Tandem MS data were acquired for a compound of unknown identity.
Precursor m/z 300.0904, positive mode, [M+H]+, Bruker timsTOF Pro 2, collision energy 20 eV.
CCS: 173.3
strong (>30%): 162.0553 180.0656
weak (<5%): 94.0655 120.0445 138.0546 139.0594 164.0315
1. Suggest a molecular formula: C13H17NO5S
2. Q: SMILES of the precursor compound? CC(C)(C)S(=O)(=O)CC(=O)Nc1cccc(C(=O)O)c1
